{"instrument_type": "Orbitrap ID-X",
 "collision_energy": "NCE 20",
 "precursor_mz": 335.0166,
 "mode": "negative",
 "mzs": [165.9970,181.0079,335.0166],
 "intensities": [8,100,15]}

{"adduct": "[M-H]-", "neutral_mass": "336.0238", "candidate_formulas": "C14H12N2O4S2 (+0.1 ppm), C12H6F2N6O2S (-0.7 ppm), C10H15ClF2O6S (-2.1 ppm), C9H13ClF3N2O4P (-4.4 ppm); 58 CHNOPSFCl formulas within 5 ppm", "formula": "C14H12N2O4S2", "groups": "carboxylic acid; nitrile; sulfonamide; benzene ring; thiophene", "smiles": "N#Cc1cccc(S(=O)(=O)NC(CC(=O)O)c2ccsc2)c1"}
